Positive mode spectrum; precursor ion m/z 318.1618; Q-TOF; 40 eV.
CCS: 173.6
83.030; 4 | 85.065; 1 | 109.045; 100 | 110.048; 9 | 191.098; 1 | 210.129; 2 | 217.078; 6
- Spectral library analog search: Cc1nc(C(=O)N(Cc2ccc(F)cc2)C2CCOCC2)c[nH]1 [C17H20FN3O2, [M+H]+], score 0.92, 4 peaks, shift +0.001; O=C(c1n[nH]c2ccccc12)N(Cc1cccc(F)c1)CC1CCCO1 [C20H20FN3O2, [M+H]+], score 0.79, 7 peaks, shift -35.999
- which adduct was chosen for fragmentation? [M+H]+
- Proposed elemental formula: C17H20FN3O2
- Which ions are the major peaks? 217.078 C12H10FN2O+, 109.045 C7H6F+
- Loss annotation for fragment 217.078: C5H11NO
- Please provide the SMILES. C(C1CCCO1)N(Cc1cccc(F)c1)C(=O)c1cc(C)n[nH]1
